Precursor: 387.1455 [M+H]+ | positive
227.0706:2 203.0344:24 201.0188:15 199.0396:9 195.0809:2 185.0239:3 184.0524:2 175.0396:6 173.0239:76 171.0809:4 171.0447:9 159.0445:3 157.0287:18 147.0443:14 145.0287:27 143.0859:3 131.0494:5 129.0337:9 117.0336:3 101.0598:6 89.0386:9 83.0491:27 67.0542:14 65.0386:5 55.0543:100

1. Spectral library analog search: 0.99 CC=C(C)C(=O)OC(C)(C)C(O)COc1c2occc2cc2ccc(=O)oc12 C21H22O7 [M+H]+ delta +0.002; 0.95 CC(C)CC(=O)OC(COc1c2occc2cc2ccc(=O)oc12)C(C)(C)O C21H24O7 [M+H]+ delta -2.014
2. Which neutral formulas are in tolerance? C22H18N4O3 (+0.9 ppm), C19H25ClF2N2S (-3.3 ppm), C21H23ClN2O3 (-3.9 ppm), C12H24FN4O7P (+4.0 ppm), C21H22O7 (+4.3 ppm); 62 CHNOPSFCl formulas within 5 ppm
3. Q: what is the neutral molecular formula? C21H22O7
4. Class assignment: Furanocoumarins
5. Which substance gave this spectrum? Tomasin
6. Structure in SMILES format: CC=C(C)C(=O)OC(COc1c2occc2cc2ccc(=O)oc12)C(C)(C)O
7. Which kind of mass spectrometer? Orbitrap ID-X
8. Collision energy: 60% (normalized)
